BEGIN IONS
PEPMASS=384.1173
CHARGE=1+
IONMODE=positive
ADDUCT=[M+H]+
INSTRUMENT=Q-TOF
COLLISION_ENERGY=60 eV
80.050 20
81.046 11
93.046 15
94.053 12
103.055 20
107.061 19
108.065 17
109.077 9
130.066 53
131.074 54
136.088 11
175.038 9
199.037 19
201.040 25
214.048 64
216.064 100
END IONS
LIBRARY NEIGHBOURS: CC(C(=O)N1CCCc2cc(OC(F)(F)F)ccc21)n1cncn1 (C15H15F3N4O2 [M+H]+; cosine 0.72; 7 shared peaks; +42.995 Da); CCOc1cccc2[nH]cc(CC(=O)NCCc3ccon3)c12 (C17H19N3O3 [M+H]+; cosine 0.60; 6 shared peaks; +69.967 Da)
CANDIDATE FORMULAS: C17H16F3N3O4 (+1.9 ppm), C14H24Cl2FN5S (-3.5 ppm), C16H22N3O4PS (+8.2 ppm), C20H18ClF4N (+9.5 ppm); 135 CHNOPSFCl formulas within 10 ppm
FORMULA: C17H16F3N3O4
SMILES: O=C(O)c1cnc(CN2CCOC(c3cccc(OC(F)(F)F)c3)C2)cn1
